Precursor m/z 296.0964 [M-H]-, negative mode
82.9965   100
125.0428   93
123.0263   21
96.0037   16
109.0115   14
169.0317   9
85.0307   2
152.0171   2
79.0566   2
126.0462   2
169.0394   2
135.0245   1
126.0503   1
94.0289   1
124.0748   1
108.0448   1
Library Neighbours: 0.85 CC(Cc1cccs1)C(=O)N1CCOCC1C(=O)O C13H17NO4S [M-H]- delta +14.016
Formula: C14H19NO4S
Smiles: CC(Cc1cccs1)C(=O)N1CCOC(CC(=O)O)C1
Name: 2-{4-[2-methyl-3-(thiophen-2-yl)propanoyl]morpholin-2-yl}acetic acid
Instrument: Bruker timsTOF Pro 2
Collision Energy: 60 eV
Ccs: 170.3
